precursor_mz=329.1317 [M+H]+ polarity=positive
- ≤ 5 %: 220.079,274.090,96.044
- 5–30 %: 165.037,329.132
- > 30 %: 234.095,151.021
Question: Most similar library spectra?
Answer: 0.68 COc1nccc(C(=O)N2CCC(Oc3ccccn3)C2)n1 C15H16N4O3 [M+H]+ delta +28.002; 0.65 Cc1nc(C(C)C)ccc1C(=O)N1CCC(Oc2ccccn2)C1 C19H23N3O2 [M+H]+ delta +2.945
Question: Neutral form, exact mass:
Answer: 328.1245
Question: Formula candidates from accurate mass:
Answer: C18H20N2O2S (-0.4 ppm), C12H19F3N2O5 (-0.6 ppm), C10H22ClFN6OS (-1.3 ppm), C12H26Cl2N4S (-3.4 ppm); 28 CHNOPSFCl formulas within 5 ppm
Question: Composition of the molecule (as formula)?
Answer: C18H20N2O2S
Question: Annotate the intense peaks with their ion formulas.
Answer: 234.095 C13H16NOS+; 220.079 C12H14NOS+; 165.037 C9H9OS+; 151.021 C8H7OS+
Question: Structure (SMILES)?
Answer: N1(C(=O)c2ccccc2SC)CCCC(Oc2ccncc2)C1
Question: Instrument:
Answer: Orbitrap ID-X
Question: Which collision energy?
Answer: 20% (normalized)
